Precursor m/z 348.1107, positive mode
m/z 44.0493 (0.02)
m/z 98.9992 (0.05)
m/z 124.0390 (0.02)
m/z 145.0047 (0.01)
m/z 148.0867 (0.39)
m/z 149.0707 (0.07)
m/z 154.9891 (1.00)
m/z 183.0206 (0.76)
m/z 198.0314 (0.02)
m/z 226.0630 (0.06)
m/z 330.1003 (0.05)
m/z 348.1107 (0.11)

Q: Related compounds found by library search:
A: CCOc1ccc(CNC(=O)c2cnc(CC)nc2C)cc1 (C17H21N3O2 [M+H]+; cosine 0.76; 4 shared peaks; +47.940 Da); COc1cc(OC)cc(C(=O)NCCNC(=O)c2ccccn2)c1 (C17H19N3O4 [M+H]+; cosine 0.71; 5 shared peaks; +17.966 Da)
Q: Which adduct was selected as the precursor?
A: [M+H]+
Q: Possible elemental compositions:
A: C17H18ClN3O3 (-0.7 ppm), C15H14FN5O4 (+1.3 ppm), C14H21NO7S (-1.3 ppm), C10H18ClN9OS (-2.7 ppm), C10H15ClFN9O2 (+3.7 ppm); 34 CHNOPSFCl formulas within 5 ppm
Q: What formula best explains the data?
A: C17H18ClN3O3
Q: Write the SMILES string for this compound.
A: n1ccccc1C(=O)NCCNC(=O)c1ccc(OCC)c(Cl)c1
Q: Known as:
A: N-{2-[(3-chloro-4-ethoxybenzoyl)amino]ethyl}-2-pyridinecarboxamide
Q: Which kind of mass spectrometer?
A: Orbitrap ID-X
Q: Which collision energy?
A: stepped or merged NCE 20/30/60
